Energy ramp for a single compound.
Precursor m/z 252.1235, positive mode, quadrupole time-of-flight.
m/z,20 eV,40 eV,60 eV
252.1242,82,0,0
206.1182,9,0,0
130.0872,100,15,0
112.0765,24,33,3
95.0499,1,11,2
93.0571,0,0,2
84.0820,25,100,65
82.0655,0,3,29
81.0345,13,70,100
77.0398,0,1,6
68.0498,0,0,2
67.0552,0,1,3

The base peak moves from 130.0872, C6H12NO2+, at the lowest energy to 81.0345, C5H5O+, at the highest.
{"adduct": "[M+H]+", "fragments": "130.0872 C6H12NO2+, 112.0765 C6H10NO+, 95.0499 C6H7O+, 84.0820 C5H10N+, 82.0655 C5H8N+, 81.0345 C5H5O+", "formula": "C13H17NO4", "smiles": "CC1(C(=O)O)CCN(C(=O)CCc2ccco2)C1"}
